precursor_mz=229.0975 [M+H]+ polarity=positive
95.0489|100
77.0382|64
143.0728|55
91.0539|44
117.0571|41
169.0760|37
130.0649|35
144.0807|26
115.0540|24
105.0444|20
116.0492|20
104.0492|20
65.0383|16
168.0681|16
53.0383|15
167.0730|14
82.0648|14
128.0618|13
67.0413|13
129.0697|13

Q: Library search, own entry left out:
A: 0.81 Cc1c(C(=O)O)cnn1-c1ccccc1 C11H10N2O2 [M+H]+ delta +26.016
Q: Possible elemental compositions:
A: C13H12N2O2 (+1.5 ppm), C7H18Cl2N4 (-2.8 ppm), C10H13FN2O3 (-3.5 ppm); 7 CHNOPSFCl formulas within 5 ppm
Q: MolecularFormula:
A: C13H12N2O2
Q: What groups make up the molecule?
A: carboxylic acid, benzene ring, pyrazole
Q: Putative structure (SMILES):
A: O=C(O)c1cnn(-c2ccccc2)c1C1CC1
Q: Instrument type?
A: Orbitrap ID-X
Q: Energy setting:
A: NCE 60
